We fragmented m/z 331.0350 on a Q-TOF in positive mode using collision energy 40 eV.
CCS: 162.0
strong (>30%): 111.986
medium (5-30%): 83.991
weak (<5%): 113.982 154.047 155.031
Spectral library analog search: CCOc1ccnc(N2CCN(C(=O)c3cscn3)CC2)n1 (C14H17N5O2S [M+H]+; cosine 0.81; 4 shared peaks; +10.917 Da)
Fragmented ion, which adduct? [M+H]+
What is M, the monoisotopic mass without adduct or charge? 330.0286
Top-ranked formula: C13H9F3N2O3S
Candidate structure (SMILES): O=C(NC(C(=O)O)c1ccccc1C(F)(F)F)c1cscn1
Proposed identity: 2-[(1,3-thiazol-4-yl)formamido]-2-[2-(trifluoromethyl)phenyl]acetic acid
